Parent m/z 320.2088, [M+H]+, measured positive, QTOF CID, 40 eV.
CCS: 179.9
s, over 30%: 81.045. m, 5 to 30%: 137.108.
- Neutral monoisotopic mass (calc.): 319.2008
- Candidate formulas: C16H25N5O2 (+2.2 ppm), C15H30ClN3O2 (-3.5 ppm), C13H29N5O2S (-8.4 ppm), C14H24F3N5 (+9.8 ppm), C13H26F5N3 (-9.9 ppm); 12 CHNOPSFCl formulas within 10 ppm
- Provide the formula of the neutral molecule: C16H25N5O2
- Formula, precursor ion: C16H26N5O2+
- Fragment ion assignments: 137.108 C8H13N2+, 81.045 C4H5N2+
- Please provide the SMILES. Cc1noc(C2CCC(CNCc3cnn(C(C)(C)C)c3)O2)n1
